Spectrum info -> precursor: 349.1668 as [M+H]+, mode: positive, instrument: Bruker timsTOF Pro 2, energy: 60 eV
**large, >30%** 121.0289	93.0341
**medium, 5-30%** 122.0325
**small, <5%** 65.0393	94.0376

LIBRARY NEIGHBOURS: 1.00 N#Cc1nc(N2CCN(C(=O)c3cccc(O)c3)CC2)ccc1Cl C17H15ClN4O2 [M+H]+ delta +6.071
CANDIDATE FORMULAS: C13H25F4N2O2P (+1.6 ppm), C18H25N2O3P (-2.2 ppm), C20H20N4O2 (+2.6 ppm); 60 CHNOPSFCl formulas within 10 ppm
FORMULA: C20H20N4O2
FRAGMENTS: 121.0289 C7H5O2+, 93.0341 C6H5O+
SMILES: Cc1n[nH]c(-c2ccccc2NC(=O)c2ccc(OCC3CC3)cc2)n1
